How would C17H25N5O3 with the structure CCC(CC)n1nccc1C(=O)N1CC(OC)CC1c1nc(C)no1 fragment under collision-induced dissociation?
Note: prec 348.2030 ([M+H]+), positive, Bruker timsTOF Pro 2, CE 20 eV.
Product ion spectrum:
strong (>30%): 194.0928 [C9H12N3O2+] 278.1251 [C12H16N5O3+]
medium (5-30%): 100.0762 [C5H10NO+] 348.2041 [C17H26N5O3+]
weak (<5%): 95.0245 [C4H3N2O+] 165.1030 [C9H13N2O+] 184.1082 [C8H14N3O2+]
CCS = 179.6
